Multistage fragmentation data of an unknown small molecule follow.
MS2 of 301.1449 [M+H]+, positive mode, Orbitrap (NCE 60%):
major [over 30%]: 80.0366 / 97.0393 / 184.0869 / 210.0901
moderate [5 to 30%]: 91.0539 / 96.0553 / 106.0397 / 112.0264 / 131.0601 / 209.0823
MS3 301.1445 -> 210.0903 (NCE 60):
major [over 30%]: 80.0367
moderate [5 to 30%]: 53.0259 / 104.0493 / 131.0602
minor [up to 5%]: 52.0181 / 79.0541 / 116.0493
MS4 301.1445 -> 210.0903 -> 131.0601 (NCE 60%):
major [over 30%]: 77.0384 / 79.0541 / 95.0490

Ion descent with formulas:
C19H17N4+ -(C7H7)-> C12H10N4+
Question: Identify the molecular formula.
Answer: C19H16N4
Question: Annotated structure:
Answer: c1ccc(CNc2c(-c3ccccc3)nc3ncccn23)cc1
